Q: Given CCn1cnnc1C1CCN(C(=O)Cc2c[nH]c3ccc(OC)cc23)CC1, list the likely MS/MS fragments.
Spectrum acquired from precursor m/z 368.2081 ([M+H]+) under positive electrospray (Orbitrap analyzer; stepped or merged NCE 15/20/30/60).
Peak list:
181.145 100 C9H17N4+
160.075 96 C10H10NO+
368.208 92 C20H26N5O2+
82.065 24 C5H8N+
188.071 21 C11H10NO2+
145.052 19
98.071 17 C4H8N3+
164.118 14 C9H14N3+
179.129 9 C9H15N4+
153.113 7 C7H13N4+
136.087 7 C7H10N3+
117.057 5 C8H7N+
151.097 4 C7H11N4+
173.047 3
109.076 3 C6H9N2+
161.059 3
